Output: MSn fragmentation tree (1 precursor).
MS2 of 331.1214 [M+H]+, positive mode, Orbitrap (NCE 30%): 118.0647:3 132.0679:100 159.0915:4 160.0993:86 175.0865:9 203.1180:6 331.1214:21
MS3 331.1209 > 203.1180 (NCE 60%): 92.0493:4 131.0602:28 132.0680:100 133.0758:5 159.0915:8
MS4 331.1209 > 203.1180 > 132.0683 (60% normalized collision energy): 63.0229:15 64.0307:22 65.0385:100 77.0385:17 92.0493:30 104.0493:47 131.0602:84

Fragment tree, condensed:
C18H20ClN2O2+ -(C6H5ClO)-> C12H15N2O+ -(C4H7O)-> C8H8N2+
FORMULA	C18H19ClN2O2
SMILES	CCOCCn1c(COc2ccc(Cl)cc2)nc2ccccc21
